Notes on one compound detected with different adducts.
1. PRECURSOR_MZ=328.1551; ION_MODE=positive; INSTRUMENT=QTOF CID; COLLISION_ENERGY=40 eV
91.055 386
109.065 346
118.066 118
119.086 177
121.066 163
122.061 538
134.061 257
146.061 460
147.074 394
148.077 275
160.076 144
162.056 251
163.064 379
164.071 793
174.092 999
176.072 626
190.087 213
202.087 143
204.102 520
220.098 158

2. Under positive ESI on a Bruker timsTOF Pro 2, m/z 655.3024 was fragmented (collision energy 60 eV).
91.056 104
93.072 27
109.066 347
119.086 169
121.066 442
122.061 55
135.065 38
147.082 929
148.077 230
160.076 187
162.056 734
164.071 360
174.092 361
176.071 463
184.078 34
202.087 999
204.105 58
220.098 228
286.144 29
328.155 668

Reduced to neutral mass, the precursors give 327.1478 from 328.1551 as [M+H]+, 327.1476 from 655.3024 as [2M+H]+.
FORMULA: C19H21NO4
FRAGMENTS: from the [M+H]+ precursor, 204.102 C12H14NO2+, 176.072 C10H10NO2+, 174.092 C11H12NO+, 164.071 C9H10NO2+, 122.061 C7H8NO+
SMILES: Cc1ccccc1OCC(O)COc1ccc2c(c1)CCC(=O)N2
